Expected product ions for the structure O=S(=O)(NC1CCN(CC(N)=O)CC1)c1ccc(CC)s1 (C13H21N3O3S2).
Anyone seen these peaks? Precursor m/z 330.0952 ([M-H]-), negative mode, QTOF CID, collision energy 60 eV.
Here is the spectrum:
63.9632 11 O2S-
77.9659 82 NO2S-
110.0063 6
111.0277 100 C6H7S-
156.1158 2 C7H14N3O-
190.0002 23 C6H8NO2S2-
216.0196 2
CCS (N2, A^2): 179.5
